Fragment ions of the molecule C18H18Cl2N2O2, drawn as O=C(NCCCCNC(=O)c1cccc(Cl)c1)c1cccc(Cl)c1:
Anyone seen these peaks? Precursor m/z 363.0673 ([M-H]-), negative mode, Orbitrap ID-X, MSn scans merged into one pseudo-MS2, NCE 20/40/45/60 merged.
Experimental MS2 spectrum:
41.9982 : 45 CNO- | 154.0059 : 31 C7H5ClNO- | 208.0530 : 4 C11H11ClNO- | 363.0662 : 100 C18H17Cl2N2O2-
